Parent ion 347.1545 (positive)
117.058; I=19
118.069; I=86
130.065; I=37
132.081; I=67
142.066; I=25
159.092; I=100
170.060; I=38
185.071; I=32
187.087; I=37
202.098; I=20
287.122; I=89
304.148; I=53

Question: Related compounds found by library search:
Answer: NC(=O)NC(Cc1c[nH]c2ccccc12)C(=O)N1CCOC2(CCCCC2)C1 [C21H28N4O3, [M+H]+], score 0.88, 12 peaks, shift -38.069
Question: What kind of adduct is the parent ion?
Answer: [M+H]+
Question: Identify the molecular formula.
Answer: C17H22N4O2S
Question: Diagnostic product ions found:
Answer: 159.092 = tryptophan immonium, 130.065 = indolylmethyl (quinolinium)
Question: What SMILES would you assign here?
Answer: C(c1c[nH]c2ccccc12)C(NC(N)=O)C(=O)N1CCC(SC)C1
Question: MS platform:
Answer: Bruker timsTOF Pro 2
Question: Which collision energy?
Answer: 20/40/60 eV combined
Question: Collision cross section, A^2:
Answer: 178.7
